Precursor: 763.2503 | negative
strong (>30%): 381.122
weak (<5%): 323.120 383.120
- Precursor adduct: [2M-H]-
- Which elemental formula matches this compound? C18H23ClN2O5
- Assign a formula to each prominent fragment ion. 381.122 C18H22ClN2O5-
- Instrument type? Bruker timsTOF Pro 2
- Collision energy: 20 eV
- CCS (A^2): 272.8
